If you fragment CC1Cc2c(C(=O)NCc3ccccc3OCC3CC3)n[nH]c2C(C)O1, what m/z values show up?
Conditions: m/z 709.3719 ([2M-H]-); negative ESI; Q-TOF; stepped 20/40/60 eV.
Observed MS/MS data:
Ion m/z, Int., ion
354.182, 100, C20H24N3O3-
310.157, 14, C18H20N3O2-
Ion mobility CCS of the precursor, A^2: 264.0
